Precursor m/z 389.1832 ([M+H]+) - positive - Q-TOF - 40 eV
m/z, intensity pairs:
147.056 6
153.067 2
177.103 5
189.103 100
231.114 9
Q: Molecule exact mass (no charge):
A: 388.1747
Q: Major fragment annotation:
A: 231.114 C13H15N2O2+, 189.103 C11H13N2O+, 177.103 C10H13N2O+, 147.056 C8H7N2O+
Q: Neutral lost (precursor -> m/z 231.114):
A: C6H10N2O3
Q: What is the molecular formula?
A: C19H24N4O5
Q: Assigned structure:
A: CCCn1c(=O)n(CCC(=O)N2CCNC(=O)C2CC(=O)O)c2ccccc21
